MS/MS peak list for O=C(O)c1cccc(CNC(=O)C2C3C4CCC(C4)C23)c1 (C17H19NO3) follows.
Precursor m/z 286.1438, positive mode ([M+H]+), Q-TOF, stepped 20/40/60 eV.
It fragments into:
m/z|INTENSITY %|Annotation
135.045|100.0|C8H7O2+
268.134|61.7|C17H18NO2+
286.144|38.7|C17H20NO3+
77.039|20.7|C6H5+
79.054|18.0|C6H7+
107.050|12.7|C7H7O+
91.055|7.1|C7H7+
109.102|5.3|C8H13+
Ion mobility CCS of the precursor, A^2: 173.3
